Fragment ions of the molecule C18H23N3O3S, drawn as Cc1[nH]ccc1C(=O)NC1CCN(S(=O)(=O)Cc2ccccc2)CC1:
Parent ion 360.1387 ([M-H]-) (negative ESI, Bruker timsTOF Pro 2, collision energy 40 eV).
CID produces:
**big peaks** 80.051
**mid-size peaks** 107.037 149.072 204.114 205.122 206.130
**small peaks** 190.097 360.141
CCS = 181.7
